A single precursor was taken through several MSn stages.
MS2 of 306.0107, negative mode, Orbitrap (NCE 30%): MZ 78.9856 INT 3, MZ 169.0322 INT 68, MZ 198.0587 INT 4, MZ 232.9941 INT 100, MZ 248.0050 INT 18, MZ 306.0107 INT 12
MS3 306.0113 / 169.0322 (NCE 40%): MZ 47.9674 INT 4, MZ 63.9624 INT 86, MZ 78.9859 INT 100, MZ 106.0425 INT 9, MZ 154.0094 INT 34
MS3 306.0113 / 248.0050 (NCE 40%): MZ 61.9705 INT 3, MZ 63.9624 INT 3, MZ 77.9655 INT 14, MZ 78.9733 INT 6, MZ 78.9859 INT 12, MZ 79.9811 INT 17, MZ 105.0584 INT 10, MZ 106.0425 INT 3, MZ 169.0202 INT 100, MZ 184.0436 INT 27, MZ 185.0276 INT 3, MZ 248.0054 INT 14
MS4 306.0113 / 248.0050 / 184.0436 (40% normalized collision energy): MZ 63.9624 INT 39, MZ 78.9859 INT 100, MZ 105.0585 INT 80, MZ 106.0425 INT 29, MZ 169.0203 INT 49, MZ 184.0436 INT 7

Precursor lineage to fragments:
C10H12NO6S2-, minus C2H3NO4S gives C8H9O2S-
C10H12NO6S2-, minus C2H2O2 gives C8H10NO4S2-, minus O2S gives C8H10NO2S-
{"adduct": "[M-H]-", "formula": "C10H13NO6S2", "smiles": "Cc1ccc(S(C)(=O)=O)cc1S(=O)(=O)NCC(=O)O"}
